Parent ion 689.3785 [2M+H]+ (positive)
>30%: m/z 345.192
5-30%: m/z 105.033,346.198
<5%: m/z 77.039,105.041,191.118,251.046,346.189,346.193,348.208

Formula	C18H24N4O3
Fragments	345.192 C18H25N4O3+; 105.033 C7H5O+
Diagnostic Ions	105.033 = benzoyl; 77.039 = phenyl
Smiles	C1CN(C(=O)c2ccccc2)CCN1C(=O)C(=O)N1CCCNCC1
Instrument	Bruker timsTOF Pro 2
Collision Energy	20/40/60 eV combined
Ccs	278.3
